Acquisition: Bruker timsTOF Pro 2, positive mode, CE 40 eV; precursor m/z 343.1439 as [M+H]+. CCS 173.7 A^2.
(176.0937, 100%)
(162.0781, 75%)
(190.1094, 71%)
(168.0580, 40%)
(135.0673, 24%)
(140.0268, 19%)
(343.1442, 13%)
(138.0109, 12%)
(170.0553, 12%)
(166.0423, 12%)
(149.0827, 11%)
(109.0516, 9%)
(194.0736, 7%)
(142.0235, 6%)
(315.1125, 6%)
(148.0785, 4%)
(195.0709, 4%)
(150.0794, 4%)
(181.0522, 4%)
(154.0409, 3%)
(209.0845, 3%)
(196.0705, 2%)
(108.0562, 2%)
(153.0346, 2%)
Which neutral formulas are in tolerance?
C22H18N2O2 (-0.6 ppm), C17H19ClN6 (+1.9 ppm), C13H25F2N2O2PS (+7.0 ppm), C18H24ClFO3 (-9.3 ppm), C11H18N8O5 (-9.9 ppm); 65 CHNOPSFCl formulas within 10 ppm
Elemental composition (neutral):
C17H19ClN6
What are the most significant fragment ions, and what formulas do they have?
190.1094 C9H12N5+, 176.0937 C8H10N5+, 168.0580 C9H11ClN+, 162.0781 C7H8N5+, 135.0673 C6H7N4+
Suggested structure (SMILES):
Cc1cc(N2CCCN(c3ccccc3Cl)CC2)n2ncnc2n1
